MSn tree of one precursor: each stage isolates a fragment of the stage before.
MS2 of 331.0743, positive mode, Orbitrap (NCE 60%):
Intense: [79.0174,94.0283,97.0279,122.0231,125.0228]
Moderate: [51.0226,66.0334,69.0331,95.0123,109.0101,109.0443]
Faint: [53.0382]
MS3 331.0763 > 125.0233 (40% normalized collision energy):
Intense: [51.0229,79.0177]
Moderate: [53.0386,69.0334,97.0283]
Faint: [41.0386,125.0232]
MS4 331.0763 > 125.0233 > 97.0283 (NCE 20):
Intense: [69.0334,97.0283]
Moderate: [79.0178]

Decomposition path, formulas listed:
C13H16FN2O5S+ -(C7H11FN2O2S)-> C6H5O3+ -(CO)-> C5H5O2+
{"adduct": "[M+NH4]+", "formula": "C13H12FNO5S", "smiles": "Cc1cc(F)ccc1S(=O)(=O)NCc1ccc(C(=O)O)o1"}
